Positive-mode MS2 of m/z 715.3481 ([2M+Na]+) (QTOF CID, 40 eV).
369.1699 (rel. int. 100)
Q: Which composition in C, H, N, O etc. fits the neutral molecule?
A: C18H23FN4O2
Q: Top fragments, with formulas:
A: 369.1699 C18H23FN4NaO2+
